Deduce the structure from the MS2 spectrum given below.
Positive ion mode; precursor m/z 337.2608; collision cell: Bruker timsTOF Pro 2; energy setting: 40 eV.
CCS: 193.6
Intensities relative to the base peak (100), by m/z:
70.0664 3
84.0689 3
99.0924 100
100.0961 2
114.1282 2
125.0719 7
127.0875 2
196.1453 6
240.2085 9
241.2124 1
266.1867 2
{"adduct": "[M+H]+", "formula": "C18H32N4O2", "smiles": "C=CC(C)NC(=O)N1CCN(CC(=O)N2CC(C)CC(C)C2)CC1"}
